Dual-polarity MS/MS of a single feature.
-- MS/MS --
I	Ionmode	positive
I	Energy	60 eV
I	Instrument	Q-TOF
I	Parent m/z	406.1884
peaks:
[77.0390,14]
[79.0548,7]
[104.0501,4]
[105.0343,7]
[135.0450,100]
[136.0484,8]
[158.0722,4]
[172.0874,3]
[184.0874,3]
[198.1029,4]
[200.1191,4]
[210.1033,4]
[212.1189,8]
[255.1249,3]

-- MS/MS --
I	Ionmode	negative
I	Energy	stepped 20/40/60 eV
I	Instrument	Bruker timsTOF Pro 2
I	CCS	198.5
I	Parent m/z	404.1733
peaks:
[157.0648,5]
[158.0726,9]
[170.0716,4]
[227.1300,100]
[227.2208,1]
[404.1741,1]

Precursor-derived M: 405.1811 from 406.1884 as [M+H]+; 405.1806 from 404.1733 as [M-H]-.
1. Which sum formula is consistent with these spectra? C22H23N5O3
2. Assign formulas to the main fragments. from the [M+H]+ precursor, 212.1189 C13H14N3+, 135.0450 C8H7O2+, 105.0343 C7H5O+, 79.0548 C6H7+, 77.0390 C6H5+
3. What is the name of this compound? N-[(1,3-dioxaindan-5-yl)methyl]-3-(5-phenyl-1H-1,2,4-triazol-3-yl)piperidine-1-carboxamide
4. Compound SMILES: O=C(NCc1ccc2c(c1)OCO2)N1CCCC(c2n[nH]c(-c3ccccc3)n2)C1
